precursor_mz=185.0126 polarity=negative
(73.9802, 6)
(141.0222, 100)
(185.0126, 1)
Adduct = [M-H]-
Formula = C7H7ClN2O2
Fragments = 141.0222 C6H6ClN2-
Smiles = O=C(O)c1n[nH]c(C2CC2)c1Cl
Name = 4-chloro-3-cyclopropyl-1H-pyrazole-5-carboxylic acid
Instrument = Orbitrap ID-X, MSn scans merged into one pseudo-MS2
Collision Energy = stepped or merged NCE 15/20/40/60
